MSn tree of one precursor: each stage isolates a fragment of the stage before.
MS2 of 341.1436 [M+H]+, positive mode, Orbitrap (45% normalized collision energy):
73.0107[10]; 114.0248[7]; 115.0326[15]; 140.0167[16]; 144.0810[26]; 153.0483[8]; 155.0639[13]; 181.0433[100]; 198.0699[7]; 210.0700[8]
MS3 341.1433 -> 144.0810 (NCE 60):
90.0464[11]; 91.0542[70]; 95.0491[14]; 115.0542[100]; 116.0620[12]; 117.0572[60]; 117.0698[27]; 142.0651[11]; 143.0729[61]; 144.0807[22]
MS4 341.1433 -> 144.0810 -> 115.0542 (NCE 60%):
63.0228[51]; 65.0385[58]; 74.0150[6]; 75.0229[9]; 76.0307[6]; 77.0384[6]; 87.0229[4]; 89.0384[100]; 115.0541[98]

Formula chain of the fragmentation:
C18H21N4OS+ -(C8H11N3OS)-> C10H10N+ -(CH3N)-> C9H7+
Which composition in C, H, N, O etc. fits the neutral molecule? C18H20N4OS. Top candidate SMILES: Cc1nc(NC2CC2)sc1C(=O)NCCc1c[nH]c2ccccc12.
